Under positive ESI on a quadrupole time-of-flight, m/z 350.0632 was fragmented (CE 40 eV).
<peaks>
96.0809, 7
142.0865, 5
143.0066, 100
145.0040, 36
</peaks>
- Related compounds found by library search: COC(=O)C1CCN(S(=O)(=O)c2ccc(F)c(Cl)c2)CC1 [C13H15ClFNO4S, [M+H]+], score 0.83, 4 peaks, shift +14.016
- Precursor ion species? [M+H]+
- what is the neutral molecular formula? C14H17ClFNO4S
- Annotate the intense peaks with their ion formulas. 143.0066 C7H5ClF+; 142.0865 C7H12NO2+; 96.0809 C6H10N+
- What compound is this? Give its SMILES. CC1CN(S(=O)(=O)Cc2c(F)cccc2Cl)CCC1C(=O)O
